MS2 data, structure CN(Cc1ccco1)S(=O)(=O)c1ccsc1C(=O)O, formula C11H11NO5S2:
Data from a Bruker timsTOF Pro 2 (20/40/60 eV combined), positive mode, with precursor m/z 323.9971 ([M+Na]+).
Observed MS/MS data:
strong (>30%): 81.034 [C5H5O+] 323.999 [C11H11NNaO5S2+]
medium (5-30%): 134.061 212.933 134.056
weak (<5%): 167.059 269.981
